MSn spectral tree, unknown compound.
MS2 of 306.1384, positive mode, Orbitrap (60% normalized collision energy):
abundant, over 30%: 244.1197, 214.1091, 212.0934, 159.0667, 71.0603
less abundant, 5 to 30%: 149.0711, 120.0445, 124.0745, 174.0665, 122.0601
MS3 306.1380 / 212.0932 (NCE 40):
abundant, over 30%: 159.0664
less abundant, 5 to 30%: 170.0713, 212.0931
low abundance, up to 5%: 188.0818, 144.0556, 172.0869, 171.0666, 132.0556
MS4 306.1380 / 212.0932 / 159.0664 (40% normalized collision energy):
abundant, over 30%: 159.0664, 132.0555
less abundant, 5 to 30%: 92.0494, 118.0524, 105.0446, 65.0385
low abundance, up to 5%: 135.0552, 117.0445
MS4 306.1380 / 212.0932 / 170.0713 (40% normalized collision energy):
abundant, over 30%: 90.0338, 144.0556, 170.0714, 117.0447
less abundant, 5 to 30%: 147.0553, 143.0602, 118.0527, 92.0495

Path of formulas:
C14H20N5OS+, minus C3H10OS gives C11H10N5+, minus C3H3N gives C8H7N4+
C14H20N5OS+, minus C3H10OS gives C11H10N5+, minus CH2N2 gives C10H8N3+
Adduct: [M+H]+
Formula: C14H19N5OS
Smiles: CCSC(C)c1nc(N)nc(Nc2ccccc2OC)n1
